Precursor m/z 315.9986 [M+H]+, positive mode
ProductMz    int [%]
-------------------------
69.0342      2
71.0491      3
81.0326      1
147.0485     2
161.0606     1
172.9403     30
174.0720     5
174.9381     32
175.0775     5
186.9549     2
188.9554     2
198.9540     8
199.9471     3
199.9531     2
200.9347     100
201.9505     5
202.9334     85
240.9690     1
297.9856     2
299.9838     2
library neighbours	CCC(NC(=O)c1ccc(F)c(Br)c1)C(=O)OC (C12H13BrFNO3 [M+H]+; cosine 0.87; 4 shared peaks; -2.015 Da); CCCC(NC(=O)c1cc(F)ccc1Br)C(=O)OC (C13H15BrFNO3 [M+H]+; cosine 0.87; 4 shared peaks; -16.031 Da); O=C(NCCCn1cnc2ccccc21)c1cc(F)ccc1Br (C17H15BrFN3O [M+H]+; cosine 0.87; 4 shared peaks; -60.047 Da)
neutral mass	314.9906
formula	C12H11BrFNO3
smiles	O=C(NC1CC(C(=O)O)C1)c1cc(F)cc(Br)c1
instrument	Bruker timsTOF Pro 2
collision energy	40 eV
ccs	161.0
